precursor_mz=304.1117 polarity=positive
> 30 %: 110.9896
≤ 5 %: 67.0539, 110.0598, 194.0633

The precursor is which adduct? [M+H]+. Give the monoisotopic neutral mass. 303.1041. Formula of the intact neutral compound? C15H17N3O2S. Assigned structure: Cc1ccc(OC2CCCN(C(=O)c3ccsc3)C2)nn1. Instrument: Orbitrap ID-X. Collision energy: 60% (normalized).
